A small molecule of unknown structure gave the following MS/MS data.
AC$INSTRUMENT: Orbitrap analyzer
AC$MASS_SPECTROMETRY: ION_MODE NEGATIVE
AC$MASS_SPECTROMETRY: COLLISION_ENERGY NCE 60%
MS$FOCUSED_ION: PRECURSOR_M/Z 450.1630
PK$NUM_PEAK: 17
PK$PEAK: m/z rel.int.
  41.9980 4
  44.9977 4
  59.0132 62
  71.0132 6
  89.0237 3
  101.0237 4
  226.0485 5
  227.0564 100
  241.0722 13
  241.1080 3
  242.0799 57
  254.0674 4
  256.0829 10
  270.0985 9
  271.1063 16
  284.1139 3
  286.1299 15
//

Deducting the [M+HCOO]- adduct from the precursor gives 450.1630 - 44.9982 = 405.1648 Da.
Mass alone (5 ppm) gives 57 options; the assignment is C18H23N5O6, error -0.1 ppm, RDBE 10.
Formulas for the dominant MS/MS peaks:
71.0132 C3H3O2-, loss of C16H21N5O6
59.0132 C2H3O2-, loss of C17H21N5O6
41.9980 CNO-, loss of C18H24N4O7; cyanate
Which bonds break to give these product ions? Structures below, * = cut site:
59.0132 *C(O)CO
What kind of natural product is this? Alkaloids > Pseudoalkaloids > pteridine alkaloids
Producing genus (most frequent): Streptomyces
It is Roseoflavin, C18H23N5O6; SMILES string OC(CO)C(O)C(O)Cn1c2nc(=O)[nH]c(=O)c-2nc2cc(C)c(N(C)C)cc21.
